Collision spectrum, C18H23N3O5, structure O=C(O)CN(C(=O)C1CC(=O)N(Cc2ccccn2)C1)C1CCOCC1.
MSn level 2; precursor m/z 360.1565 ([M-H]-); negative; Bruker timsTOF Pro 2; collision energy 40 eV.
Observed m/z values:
203.086	17
201.066	79	C11H9N2O2-
188.060	46	C10H8N2O2-
185.072	23	C11H9N2O-
182.117	47	C10H16NO2-
173.074	56
168.104	18	C9H14NO2-
158.083	100	C7H12NO3-
133.039	23	C7H5N2O-
112.039	37	C5H6NO2-
111.032	72
81.021	24
CCS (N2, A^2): 198.8
